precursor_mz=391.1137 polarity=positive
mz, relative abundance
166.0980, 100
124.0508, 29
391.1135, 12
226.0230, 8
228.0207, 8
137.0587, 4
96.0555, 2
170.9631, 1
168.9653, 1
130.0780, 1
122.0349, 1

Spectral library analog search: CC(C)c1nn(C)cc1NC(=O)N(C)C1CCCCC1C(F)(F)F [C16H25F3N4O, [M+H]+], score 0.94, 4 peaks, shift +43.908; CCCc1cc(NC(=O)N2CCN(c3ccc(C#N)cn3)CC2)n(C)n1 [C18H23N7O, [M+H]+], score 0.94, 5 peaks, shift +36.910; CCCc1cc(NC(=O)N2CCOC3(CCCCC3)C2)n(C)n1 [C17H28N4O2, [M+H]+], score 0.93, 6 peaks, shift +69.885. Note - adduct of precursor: [M+H]+. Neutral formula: C18H23BrN4O. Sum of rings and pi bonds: 9. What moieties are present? urea, benzene ring, pyrazole, aryl bromide. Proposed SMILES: Brc1ccccc1CC1CN(C(=O)Nc2cc(CCC)nn2C)C1. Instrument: Bruker timsTOF Pro 2. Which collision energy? stepped 20/40/60 eV. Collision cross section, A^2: 193.6.
